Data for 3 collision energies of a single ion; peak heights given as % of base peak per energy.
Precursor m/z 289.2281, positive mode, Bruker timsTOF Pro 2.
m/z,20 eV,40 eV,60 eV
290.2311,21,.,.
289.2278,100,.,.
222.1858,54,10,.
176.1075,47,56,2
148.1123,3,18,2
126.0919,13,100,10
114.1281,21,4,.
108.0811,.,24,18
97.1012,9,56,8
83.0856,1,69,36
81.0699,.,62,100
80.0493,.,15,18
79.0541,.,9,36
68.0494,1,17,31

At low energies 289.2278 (C18H29N2O+) dominates the spectrum; 81.0699 (C6H9+) does so at high energies.
{"adduct": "[M+H]+", "formula": "C18H28N2O", "smiles": "CC1CCCCC1NC(=O)C1CCC(n2cccc2)CC1"}
